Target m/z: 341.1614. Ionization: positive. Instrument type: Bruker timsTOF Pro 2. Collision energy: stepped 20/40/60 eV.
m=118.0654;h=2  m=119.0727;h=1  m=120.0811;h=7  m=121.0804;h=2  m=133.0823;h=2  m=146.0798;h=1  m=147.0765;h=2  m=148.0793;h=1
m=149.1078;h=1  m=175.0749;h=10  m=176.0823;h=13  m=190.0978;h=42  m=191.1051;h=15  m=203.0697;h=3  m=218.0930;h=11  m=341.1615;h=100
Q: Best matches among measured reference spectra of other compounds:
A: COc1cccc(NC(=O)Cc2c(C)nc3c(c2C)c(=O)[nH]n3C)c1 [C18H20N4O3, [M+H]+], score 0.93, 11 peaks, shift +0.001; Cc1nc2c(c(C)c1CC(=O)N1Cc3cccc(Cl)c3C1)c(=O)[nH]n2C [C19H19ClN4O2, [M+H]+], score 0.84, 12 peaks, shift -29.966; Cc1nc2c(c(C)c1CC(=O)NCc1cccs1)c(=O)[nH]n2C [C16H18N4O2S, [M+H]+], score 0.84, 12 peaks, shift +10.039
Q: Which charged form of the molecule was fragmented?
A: [M+H]+
Q: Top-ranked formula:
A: C18H20N4O3
Q: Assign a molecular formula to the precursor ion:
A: C18H21N4O3+
Q: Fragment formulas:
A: 218.0930 C11H12N3O2+; 190.0978 C10H12N3O+; 176.0823 C9H10N3O+; 120.0811 C8H10N+
Q: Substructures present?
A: amide, methoxy, benzene ring, pyridine, pyrazole
Q: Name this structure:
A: N-(4-methoxyphenyl)-2-{1,4,6-trimethyl-3-oxo-1H,2H,3H-pyrazolo[3,4-b]pyridin-5-yl}acetamide
Q: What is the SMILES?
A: COc1ccc(NC(=O)Cc2c(C)nc3c(c2C)c(=O)[nH]n3C)cc1
